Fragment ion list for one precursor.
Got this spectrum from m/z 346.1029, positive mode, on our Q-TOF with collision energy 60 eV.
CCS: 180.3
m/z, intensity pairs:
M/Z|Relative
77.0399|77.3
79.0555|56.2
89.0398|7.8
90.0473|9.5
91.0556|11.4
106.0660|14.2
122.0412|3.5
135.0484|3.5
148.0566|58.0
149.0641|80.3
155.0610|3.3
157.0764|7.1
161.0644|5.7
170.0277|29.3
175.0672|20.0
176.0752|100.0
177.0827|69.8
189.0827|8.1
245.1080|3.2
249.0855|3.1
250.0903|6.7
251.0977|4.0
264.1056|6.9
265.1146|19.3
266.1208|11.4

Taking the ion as [M+H]+, the neutral mass is 346.1029 - 1.0073 = 345.0956 Da.
Elemental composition C17H16FN3O2S (+2.6 ppm, RDBE 11), picked from 83 formulas within 10 ppm.
MS2 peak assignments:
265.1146 C17H14FN2+, loss of H3NO2S
264.1056 C17H13FN2+, loss of H4NO2S
251.0977 C16H12FN2+, loss of CH5NO2S
189.0827 C11H10FN2+, loss of C6H7NO2S
177.0827 C10H10FN2+, loss of C7H7NO2S
175.0672 C10H8FN2+, loss of C7H9NO2S
170.0277 C7H8NO2S+, loss of C10H9FN2
157.0764 C10H9N2+, loss of C7H8FNO2S
148.0566 C9H7FN+, loss of C8H10N2O2S
Putative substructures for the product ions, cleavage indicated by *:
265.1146 *c1cccc(CNc2cc(C)nc3c(F)cccc23)c1
264.1056 *c1cccc(CNc2cc(C)nc3c(F)cccc23)c1
251.0977 *c1cccc(CNc2cc(*)nc3c(F)cccc23)c1
189.0827 *CNc1cc(C)nc2c(F)cccc12
These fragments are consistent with 3-{[(8-fluoro-2-methylquinolin-4-yl)amino]methyl}benzene-1-sulfonamide, C17H16FN3O2S (Cc1cc(NCc2cccc(S(N)(=O)=O)c2)c2cccc(F)c2n1).
